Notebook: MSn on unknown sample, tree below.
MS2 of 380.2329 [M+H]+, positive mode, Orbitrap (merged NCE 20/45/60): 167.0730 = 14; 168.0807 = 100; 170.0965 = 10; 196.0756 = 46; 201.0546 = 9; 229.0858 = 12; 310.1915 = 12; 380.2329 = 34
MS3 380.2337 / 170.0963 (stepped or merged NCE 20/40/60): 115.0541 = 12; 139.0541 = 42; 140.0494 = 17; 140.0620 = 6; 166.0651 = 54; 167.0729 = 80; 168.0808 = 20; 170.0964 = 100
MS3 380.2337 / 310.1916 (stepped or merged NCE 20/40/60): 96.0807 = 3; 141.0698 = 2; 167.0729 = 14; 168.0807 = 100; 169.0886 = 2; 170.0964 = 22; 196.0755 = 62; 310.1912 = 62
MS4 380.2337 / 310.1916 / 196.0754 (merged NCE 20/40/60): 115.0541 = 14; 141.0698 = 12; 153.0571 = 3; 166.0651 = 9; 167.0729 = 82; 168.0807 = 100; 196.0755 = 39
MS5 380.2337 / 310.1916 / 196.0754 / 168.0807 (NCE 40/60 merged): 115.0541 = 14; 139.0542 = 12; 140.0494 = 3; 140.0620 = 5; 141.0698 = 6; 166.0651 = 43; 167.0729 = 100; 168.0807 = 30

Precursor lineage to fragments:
C23H30N3O2+, minus C11H18N2O2 gives C12H12N+
C23H30N3O2+, minus C4H6O gives C19H24N3O+, minus C6H14N2 gives C13H10NO+, minus CO gives C12H10N+
Question: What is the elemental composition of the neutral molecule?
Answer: C23H29N3O2
Question: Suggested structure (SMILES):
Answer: c12c(nc3ccccc3c1C(=O)N1CCCC(CNC(=O)C(C)C)C1)CCC2
